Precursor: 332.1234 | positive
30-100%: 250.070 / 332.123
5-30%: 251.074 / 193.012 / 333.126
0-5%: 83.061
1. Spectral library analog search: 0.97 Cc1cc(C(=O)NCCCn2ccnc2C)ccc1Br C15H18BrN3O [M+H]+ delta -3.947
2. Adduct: [M+H]+
3. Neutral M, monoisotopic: 331.1155
4. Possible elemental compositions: C14H19F2N3O2S (-1.5 ppm), C17H18FN3OS (+2.0 ppm), C12H13F4N7 (-2.2 ppm), C14H14FN7O2 (-9.6 ppm); 55 CHNOPSFCl formulas within 10 ppm
5. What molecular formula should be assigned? C17H18FN3OS
6. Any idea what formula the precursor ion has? C17H19FN3OS+
7. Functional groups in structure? amide; benzene ring; thiophene; imidazole; aryl fluoride
8. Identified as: 4-fluoro-3-methyl-N-[3-(2-methyl-1H-imidazol-1-yl)propyl]-1-benzothiophene-2-carboxamide
9. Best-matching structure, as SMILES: Cc1c(C(=O)NCCCn2ccnc2C)sc2cccc(F)c12
10. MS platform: Bruker timsTOF Pro 2
11. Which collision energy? 20 eV
12. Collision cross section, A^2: 177.4
